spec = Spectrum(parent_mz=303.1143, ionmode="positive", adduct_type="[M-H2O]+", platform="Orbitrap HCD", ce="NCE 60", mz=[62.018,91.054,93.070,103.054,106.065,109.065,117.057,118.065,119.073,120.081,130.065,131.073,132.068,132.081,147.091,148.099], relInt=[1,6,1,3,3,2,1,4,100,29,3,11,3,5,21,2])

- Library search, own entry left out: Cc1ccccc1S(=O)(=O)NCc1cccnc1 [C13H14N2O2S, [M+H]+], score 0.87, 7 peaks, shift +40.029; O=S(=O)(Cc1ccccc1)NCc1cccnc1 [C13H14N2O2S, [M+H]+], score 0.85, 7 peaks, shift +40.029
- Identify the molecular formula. C14H19N5O2S
- Give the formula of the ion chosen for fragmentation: C14H17N5OS+
